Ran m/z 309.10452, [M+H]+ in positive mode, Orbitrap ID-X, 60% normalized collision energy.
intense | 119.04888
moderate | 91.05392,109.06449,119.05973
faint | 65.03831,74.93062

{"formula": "C18H16N2OS", "smiles": "Cc1ccc(C(=O)Nc2ncc(Cc3ccccc3)s2)cc1"}
